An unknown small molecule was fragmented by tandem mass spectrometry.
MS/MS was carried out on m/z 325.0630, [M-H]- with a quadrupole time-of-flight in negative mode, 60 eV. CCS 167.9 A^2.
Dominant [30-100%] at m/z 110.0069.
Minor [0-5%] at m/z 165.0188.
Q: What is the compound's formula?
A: C15H13F3N2OS
Q: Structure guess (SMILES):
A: O=C(CCSc1ccccn1)Nc1ccccc1C(F)(F)F
